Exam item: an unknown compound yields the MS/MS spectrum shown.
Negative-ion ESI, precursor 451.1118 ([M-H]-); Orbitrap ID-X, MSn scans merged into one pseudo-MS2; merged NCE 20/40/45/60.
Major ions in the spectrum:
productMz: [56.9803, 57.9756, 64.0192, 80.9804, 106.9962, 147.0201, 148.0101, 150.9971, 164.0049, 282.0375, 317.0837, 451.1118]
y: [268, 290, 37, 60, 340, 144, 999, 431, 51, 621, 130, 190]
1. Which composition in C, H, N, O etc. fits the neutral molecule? C19H24N4O5S2
2. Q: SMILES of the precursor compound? COCCN1CC(C(=O)Nc2nc3ccc(S(=O)(=O)N4CCCC4)cc3s2)CC1=O
